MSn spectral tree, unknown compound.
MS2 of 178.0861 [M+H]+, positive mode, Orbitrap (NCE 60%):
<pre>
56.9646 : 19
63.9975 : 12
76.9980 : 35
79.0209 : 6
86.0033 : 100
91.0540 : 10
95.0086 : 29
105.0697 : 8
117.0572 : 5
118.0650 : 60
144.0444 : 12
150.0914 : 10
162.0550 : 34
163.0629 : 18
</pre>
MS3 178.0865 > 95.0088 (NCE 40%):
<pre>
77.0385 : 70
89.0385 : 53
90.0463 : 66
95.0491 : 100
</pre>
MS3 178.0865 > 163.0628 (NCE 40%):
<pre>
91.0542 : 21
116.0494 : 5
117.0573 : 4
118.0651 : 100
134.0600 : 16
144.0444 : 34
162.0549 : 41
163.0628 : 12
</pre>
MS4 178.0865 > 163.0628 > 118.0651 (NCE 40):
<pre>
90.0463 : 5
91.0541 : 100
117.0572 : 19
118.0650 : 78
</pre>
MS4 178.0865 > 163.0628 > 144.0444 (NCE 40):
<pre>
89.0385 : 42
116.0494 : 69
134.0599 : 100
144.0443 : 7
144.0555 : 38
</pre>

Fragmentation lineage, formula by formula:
C10H12NO2+ -(CH3)-> C9H9NO2+ -(CHO2)-> C8H8N+
C10H12NO2+ -(CH3)-> C9H9NO2+ -(H3O)-> C9H6NO+
formula	C10H11NO2
smiles	CN1CCc2ccc(C(=O)O)cc21
name	1-methylindoline-6-carboxylic acid
